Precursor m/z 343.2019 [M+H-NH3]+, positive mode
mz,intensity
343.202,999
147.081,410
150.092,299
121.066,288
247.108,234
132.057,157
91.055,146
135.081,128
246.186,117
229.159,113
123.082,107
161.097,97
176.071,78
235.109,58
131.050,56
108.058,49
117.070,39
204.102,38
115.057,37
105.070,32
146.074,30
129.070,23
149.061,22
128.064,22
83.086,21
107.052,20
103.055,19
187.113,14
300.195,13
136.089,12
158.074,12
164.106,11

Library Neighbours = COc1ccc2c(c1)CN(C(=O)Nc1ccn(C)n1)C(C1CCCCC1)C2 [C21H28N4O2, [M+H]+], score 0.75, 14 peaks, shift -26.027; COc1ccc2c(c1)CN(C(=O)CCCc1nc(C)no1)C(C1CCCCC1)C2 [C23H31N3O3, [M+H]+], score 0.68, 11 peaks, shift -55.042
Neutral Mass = 359.2209
Candidate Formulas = C12H31ClFN7O2 (0.0 ppm), C20H29N3O3 (+0.8 ppm), C20H29F4N (-6.8 ppm), C17H33N3O3S (-8.6 ppm), C12H30FN5O6 (+8.8 ppm); 28 CHNOPSFCl formulas within 10 ppm
Formula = C20H29N3O3
Smiles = COc1ccc2c(c1)CN(C(=O)CCNC(N)=O)C(C1CCCCC1)C2
Instrument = Bruker timsTOF Pro 2
Collision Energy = 20/40/60 eV combined
Ccs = 187.4
